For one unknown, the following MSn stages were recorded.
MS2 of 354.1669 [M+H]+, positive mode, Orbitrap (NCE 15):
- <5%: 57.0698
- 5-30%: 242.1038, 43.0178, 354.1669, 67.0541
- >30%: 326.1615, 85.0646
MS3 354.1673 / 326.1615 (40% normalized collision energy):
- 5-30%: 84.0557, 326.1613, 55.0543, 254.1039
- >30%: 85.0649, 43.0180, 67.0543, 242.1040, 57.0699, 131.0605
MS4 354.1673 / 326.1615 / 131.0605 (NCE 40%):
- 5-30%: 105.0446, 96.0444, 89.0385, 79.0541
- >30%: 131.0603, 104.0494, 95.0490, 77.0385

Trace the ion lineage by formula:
C17H20N7O2+, minus N2 gives C17H20N5O2+, minus C9H13N3O2 gives C8H7N2+
From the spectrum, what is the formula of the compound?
C17H19N7O2
Structure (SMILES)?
O=C(Cc1ccc(-n2cnnn2)cc1)Nc1cnn(CC2CCCO2)c1
